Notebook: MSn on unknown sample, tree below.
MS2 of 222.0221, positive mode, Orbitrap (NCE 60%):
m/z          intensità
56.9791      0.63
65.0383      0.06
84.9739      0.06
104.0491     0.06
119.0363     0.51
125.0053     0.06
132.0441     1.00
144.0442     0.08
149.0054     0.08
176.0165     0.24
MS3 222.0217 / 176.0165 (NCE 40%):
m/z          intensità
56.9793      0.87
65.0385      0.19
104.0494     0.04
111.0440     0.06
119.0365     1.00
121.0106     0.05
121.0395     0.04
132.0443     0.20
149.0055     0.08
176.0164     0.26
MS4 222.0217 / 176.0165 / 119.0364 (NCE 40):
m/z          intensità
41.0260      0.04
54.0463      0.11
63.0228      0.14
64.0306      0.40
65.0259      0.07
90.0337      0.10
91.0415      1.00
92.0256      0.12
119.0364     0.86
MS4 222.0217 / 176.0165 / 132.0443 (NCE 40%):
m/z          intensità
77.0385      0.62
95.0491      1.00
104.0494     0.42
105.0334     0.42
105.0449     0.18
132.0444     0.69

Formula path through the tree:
C10H8NO3S+, minus CH2O2 gives C9H6NOS+, minus CS gives C8H6NO+
Ion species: [M+H]+. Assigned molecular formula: C10H7NO3S. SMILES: O=C(O)c1csc(-c2ccc(O)cc2)n1.
